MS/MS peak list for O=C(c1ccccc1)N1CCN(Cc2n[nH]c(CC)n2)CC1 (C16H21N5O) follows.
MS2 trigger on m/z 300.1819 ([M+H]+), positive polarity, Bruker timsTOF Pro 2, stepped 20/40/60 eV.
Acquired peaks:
dominant (> 30 %): 77.0388 [C6H5+], 105.0337 [C7H5O+], 203.1185 [C12H15N2O+], 300.1823 [C16H22N5O+]. intermediate (5–30 %): 148.0759 [C9H10NO+], 153.1139 [C7H13N4+], 174.0914 [C11H12NO+]. minor (≤ 5 %): 84.0683 [C4H8N2+], 194.1397 [C9H16N5+], 257.1404 [C14H17N4O+].
